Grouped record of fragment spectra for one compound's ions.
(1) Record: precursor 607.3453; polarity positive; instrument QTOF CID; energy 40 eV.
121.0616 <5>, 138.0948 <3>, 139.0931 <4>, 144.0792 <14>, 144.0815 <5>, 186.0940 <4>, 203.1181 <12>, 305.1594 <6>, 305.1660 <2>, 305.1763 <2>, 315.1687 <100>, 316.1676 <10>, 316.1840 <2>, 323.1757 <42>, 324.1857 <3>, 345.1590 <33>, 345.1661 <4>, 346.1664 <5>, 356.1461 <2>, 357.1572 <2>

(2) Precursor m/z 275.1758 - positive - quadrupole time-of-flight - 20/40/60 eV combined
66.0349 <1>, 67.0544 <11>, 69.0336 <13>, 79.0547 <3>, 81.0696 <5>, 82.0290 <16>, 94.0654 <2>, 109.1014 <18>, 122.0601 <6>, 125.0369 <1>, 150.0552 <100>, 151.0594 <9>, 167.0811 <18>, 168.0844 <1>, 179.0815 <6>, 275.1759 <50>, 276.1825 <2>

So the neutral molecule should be 292.1780 from 607.3453 as [2M+Na]+; 292.1791 from 275.1758 as [M+H-H2O]+.
{"formula": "C16H24N2O3", "fragments": "from the [2M+Na]+ precursor, 315.1687 C16H24N2NaO3+; 203.1181 C12H15N2O+; 121.0616 C6H10NaO+", "smiles": "Cc1noc(C2CC2)c1C(=O)NCC(O)C1CCCCC1"}
